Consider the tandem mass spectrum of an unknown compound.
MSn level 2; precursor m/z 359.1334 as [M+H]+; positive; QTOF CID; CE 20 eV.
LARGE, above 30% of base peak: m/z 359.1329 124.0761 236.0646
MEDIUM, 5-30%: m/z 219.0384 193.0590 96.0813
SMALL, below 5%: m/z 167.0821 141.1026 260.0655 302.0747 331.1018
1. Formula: C15H17F3N4O3
2. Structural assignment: COc1cc(C(F)(F)F)ncc1NC(=O)NC1CC(=O)N(C2CC2)C1
